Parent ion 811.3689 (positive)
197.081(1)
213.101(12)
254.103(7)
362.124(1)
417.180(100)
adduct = [2M+Na]+
formula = C23H26N2O4
fragments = 417.180 C23H26N2NaO4+; 213.101 C11H14N2NaO+
groups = amide; lactam; benzene ring
smiles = CC1(C)Cc2cccc(OCC(=O)NCc3ccc(N4CCCC4=O)cc3)c2O1
instrument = Bruker timsTOF Pro 2
collision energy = 60 eV
ccs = 275.6
